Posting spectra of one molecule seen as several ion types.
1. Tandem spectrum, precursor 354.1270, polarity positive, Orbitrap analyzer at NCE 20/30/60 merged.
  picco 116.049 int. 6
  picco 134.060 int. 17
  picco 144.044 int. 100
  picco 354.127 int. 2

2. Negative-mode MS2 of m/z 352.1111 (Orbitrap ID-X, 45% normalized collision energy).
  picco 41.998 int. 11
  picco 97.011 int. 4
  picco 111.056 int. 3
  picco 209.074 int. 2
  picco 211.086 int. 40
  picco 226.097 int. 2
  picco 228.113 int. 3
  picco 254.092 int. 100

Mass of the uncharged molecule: 353.1197 from 354.1270 as [M+H]+; 353.1184 from 352.1111 as [M-H]-.
Q: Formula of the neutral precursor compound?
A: C19H19N3O2S
Q: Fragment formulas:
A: from the [M+H]+ precursor, 144.044 C9H6NO+; 116.049 C8H6N+
Q: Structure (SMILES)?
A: O=C(Cc1ccsc1)NC1CCN(C(=O)c2ccc3cc[nH]c3c2)C1
